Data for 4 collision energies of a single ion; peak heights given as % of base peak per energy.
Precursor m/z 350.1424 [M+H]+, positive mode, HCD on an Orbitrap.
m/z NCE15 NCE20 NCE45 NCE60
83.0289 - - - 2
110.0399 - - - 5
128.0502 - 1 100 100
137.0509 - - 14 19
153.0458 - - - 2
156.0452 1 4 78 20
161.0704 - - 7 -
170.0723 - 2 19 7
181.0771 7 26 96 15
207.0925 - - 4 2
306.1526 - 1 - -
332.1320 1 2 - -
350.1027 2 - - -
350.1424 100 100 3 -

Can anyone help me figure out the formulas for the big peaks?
181.0771 C9H10FN2O+; 170.0723 C7H9FN3O+; 137.0509 C7H6FN2+
Which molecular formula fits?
C16H17F2N5O2
Elucidated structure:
c1c(C(=O)N2CCN(c3nc(C)c(F)c(=O)[nH]3)CC2)ncc(F)c1C
